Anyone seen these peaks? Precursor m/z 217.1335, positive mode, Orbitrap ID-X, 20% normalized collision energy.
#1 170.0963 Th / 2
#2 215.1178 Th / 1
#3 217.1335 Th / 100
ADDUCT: [M+H]+
FORMULA: C13H16N2O
SMILES: Cc1ccc2c(c1)C1(CCNCC1)C(=O)N2
